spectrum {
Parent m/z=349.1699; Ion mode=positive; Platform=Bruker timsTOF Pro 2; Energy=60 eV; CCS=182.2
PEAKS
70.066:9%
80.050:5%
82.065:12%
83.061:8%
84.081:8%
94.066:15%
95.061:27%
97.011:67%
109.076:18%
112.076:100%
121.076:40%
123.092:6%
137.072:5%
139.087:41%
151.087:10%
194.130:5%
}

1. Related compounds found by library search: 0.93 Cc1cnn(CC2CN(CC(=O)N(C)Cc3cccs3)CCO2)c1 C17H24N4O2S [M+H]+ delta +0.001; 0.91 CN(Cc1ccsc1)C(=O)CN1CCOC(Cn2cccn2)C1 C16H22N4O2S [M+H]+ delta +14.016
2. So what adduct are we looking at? [M+H]+
3. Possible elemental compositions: C17H24N4O2S (+1.8 ppm), C15H26FN2O4P (+3.5 ppm), C14H22F2N4O4 (+4.9 ppm), C12H22F2N8S (-8.6 ppm), C13H26F2O8 (+8.8 ppm); 58 CHNOPSFCl formulas within 10 ppm
4. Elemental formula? C17H24N4O2S
5. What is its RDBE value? 8
6. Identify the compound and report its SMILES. CN(Cc1ccsc1)C(=O)CN1CCOC(Cn2cc(C)cn2)C1
